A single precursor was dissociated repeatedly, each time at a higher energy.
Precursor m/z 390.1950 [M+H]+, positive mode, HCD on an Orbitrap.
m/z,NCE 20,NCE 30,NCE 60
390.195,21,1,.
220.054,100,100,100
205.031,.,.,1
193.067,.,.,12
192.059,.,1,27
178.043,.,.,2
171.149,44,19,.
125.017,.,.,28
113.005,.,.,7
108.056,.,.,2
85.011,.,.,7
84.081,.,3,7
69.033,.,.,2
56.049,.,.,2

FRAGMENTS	220.054 C10H10N3OS+, 193.067 C9H11N3S+, 192.059 C9H10N3S+, 171.149 C9H19N2O+, 125.017 C5H5N2S+
FORMULA	C19H27N5O2S
SMILES	Cc1nc(-c2ccn(C)n2)sc1CC(=O)N1CCC(N2CCOCC2)CC1
